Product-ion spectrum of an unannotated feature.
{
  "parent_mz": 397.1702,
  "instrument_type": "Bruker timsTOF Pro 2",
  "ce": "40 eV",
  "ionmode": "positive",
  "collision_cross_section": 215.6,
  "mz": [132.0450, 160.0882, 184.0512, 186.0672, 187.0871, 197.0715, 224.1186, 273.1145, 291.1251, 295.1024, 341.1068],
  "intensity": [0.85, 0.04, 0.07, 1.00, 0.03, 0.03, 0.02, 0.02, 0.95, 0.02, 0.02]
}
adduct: [M+H]+
formula: C21H24N4O2S
name: 5-methyl-N-{3-[(2-methylpropane-2-sulfinyl)methyl]phenyl}-1-(pyridin-2-yl)-1H-pyrazole-4-carboxamide
smiles: Cc1c(C(=O)Nc2cccc(CS(=O)C(C)(C)C)c2)cnn1-c1ccccn1
